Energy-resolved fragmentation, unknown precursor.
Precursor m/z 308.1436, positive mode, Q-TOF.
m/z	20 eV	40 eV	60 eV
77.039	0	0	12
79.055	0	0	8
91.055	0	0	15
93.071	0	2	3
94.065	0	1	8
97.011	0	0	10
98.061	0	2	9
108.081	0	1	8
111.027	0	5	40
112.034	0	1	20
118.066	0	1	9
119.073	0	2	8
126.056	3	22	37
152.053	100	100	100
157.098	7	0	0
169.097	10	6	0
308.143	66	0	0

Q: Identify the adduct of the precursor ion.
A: [M+H]+
Q: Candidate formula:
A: C15H21N3O2S
Q: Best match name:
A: 1-(2-{methyl[(4,5,6,7-tetrahydro-1,3-benzothiazol-2-yl)methyl]amino}ethyl)pyrrolidine-2,5-dione
Q: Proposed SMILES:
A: CN(CCN1C(=O)CCC1=O)Cc1nc2c(s1)CCCC2
